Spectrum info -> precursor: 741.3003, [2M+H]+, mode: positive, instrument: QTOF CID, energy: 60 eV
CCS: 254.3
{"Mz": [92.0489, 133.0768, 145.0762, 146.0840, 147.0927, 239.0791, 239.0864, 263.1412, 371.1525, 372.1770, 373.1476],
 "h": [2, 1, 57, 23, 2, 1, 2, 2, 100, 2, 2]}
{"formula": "C19H22N4O2S", "fragments": "146.0840 C9H10N2+, 145.0762 C9H9N2+", "smiles": "Cc1ccc2ncc(CN3CCc4ccc(S(=O)(=O)N(C)C)cc43)n2c1", "name": "N,N-dimethyl-1-({6-methylimidazo[1,2-a]pyridin-3-yl}methyl)-2,3-dihydro-1H-indole-6-sulfonamide"}
